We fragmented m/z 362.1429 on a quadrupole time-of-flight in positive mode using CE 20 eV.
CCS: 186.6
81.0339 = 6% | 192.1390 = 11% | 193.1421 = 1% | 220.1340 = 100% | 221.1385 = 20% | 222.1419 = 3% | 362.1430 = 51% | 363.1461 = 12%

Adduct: [M+H]+
Candidate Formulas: C19H23NO4S (+2.3 ppm), C11H27N3O6S2 (+4.1 ppm), C14H21F2N5O2S (-7.7 ppm), C12H24FNO10 (-7.8 ppm), C10H22F2N5O5P (+8.2 ppm); 79 CHNOPSFCl formulas within 10 ppm
Formula: C19H23NO4S
Smiles: O=C(c1ccc(CS(=O)(=O)c2ccccc2)o1)N1CCCCCCC1
Name: 1-{5-[(benzenesulfonyl)methyl]furan-2-carbonyl}azocane
